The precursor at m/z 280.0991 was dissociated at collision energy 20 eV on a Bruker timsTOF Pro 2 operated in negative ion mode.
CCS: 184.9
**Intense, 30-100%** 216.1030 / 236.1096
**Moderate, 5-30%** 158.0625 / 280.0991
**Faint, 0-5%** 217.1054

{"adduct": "[M-H]-", "neutral_mass": "281.1063", "precursor_ion": "C14H15FNO4-", "fragments": "236.1096 C13H15FNO2-; 216.1030 C13H14NO2-", "neutral_losses": "CO2 (carbon dioxide) to 236.1096", "formula": "C14H16FNO4", "rdbe": "7", "groups": "carboxylic acid; amide; benzene ring; aryl fluoride", "name": "3-fluoro-4-[2-(oxan-4-yl)acetamido]benzoic acid", "smiles": "O=C(CC1CCOCC1)Nc1ccc(C(=O)O)cc1F"}
